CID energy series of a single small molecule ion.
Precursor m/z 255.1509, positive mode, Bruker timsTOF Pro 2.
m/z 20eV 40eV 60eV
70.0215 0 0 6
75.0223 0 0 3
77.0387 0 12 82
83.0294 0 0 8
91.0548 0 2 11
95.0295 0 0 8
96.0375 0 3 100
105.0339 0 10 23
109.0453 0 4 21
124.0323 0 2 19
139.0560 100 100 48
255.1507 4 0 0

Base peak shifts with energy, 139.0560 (C8H8FO+) first, then 96.0375 (C6H5F+) at the top of the ramp.
1. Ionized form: [M+H]+
2. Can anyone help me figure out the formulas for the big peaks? 139.0560 C8H8FO+; 124.0323 C7H5FO+; 109.0453 C7H6F+; 105.0339 C7H5O+; 96.0375 C6H5F+; 77.0387 C6H5+
3. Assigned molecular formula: C13H19FN2O2
4. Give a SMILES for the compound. COc1ccc(CN(C)C(=O)NC(C)C)cc1F
